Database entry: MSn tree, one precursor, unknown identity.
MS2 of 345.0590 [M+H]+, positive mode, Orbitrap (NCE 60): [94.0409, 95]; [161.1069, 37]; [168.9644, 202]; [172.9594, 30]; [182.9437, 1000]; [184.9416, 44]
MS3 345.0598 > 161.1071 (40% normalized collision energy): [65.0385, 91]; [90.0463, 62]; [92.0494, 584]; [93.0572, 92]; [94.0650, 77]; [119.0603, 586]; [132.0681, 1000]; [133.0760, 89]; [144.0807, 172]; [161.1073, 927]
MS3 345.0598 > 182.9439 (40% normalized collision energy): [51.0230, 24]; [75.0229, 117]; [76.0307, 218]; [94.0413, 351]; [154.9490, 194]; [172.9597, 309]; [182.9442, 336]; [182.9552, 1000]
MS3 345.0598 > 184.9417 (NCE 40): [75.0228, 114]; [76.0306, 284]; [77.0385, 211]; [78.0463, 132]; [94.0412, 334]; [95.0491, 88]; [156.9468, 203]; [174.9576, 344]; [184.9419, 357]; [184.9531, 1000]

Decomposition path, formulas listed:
C17H18BrN2O+ -(C7H5BrO)-> C10H13N2+
C17H18BrN2O+ -(C10H14N2)-> C7H4BrO+
Neutral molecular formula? C17H17BrN2O
SMILES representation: O=C(Nc1ccccc1N1CCCC1)c1ccccc1Br
What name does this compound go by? 2-bromo-N-(2-pyrrolidin-1-ylphenyl)benzamide
